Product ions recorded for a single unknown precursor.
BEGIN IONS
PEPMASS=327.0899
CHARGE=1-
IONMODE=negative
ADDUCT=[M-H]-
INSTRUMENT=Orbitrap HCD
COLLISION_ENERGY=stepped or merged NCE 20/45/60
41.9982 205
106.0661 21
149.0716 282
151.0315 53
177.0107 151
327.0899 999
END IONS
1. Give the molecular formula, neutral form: C18H17ClN2O2
2. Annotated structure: Cc1ccc(NC(=O)C2CC2c2ccc(Cl)cc2)cc1C(N)=O
